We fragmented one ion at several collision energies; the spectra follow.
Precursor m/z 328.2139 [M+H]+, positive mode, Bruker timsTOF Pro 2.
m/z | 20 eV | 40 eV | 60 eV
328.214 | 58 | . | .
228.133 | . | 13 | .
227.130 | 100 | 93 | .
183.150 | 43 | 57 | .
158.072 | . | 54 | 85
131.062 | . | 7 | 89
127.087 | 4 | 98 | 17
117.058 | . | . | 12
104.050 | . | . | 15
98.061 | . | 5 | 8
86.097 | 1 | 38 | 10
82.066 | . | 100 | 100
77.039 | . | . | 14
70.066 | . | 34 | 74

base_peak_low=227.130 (C13H15N4+); base_peak_high=82.066 (C5H8N+)
{"fragments": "227.130 C13H15N4+; 183.150 C10H19N2O+; 158.072 C9H8N3+; 127.087 C6H11N2O+; 86.097 C5H12N+; 82.066 C5H8N+; 77.039 C6H5+; 70.066 C4H8N+", "formula": "C18H25N5O", "smiles": "O=C(NC(C)(C)C)C1CCCN1Cc1ncnn1-c1ccccc1", "name": "N-tert-butyl-1-[(1-phenyl-1H-1,2,4-triazol-5-yl)methyl]pyrrolidine-2-carboxamide"}
